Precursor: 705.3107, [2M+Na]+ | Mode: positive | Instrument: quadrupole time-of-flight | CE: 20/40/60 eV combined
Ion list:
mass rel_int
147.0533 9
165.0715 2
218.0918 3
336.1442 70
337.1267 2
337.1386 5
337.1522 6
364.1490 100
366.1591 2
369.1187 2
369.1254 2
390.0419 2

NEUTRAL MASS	341.1600
FORMULA	C16H19N7O2
PRECURSOR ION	C32H38N14NaO4+
SMILES	CCc1noc(CN(C)C(=O)C(C)n2nnc(-c3ccccc3)n2)n1
